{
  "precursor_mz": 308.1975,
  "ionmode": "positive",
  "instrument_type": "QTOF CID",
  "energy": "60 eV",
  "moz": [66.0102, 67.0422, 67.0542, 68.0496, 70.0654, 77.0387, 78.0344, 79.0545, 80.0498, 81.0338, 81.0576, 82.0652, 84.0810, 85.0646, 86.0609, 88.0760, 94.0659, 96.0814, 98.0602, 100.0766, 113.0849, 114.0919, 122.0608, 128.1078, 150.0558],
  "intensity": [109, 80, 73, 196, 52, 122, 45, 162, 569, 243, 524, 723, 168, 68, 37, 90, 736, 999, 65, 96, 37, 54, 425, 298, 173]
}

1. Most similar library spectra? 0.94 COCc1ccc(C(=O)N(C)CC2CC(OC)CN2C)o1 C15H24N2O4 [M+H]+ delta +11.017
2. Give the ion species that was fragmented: [M+H]+
3. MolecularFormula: C16H25N3O3
4. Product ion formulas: 96.0814 C6H10N+; 94.0659 C6H8N+; 82.0652 C5H8N+
5. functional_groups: amide; methoxy; tertiary amine; pyridine; pyrrolidine
6. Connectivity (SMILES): COc1cc(C(=O)N(C)CC2CC(OC)CN2C)cc(C)n1
